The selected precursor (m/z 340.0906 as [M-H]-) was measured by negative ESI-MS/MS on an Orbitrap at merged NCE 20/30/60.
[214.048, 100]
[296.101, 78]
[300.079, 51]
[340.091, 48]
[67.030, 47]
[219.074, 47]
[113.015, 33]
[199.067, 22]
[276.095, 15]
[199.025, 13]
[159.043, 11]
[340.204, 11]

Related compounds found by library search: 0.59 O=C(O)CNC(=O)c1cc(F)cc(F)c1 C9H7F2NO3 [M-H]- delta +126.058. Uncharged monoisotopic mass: 341.0987. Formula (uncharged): C15H14F3N3O3. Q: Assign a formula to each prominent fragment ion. 300.079 C15H11FN3O3-; 296.101 C14H13F3N3O-; 276.095 C14H12F2N3O-; 214.048 C10H7F3NO-; 199.025 C9H4F3NO-; 159.043 C8H6F3-; 67.030 C3H3N2-. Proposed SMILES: CN(Cc1ccccc1C(F)(F)F)C(=O)Cn1cc(C(=O)O)cn1.
